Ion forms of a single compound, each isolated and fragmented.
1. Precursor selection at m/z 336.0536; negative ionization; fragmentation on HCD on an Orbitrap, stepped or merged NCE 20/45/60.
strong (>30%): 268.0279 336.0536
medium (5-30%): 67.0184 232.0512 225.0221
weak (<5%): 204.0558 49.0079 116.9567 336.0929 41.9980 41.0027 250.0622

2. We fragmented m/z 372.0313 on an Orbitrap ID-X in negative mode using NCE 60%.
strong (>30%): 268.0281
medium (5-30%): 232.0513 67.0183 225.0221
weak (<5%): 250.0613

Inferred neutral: 337.0609 from 336.0536 as [M-H]-; 337.0619 from 372.0313 as [M+Cl]-
State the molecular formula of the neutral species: C18H12ClN3O2. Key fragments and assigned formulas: from the [M+Cl]- precursor, 268.0281 C14H7ClN3O-; 232.0513 C14H6N3O-; 225.0221 C13H6ClN2-; 67.0183 C4H3O-. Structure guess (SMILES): O=C(Nc1ccc(Cl)c(-c2nc3ccccc3[nH]2)c1)c1ccco1. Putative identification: N-[3-(1H-benzimidazol-2-yl)-4-chlorophenyl]-2-furamide.
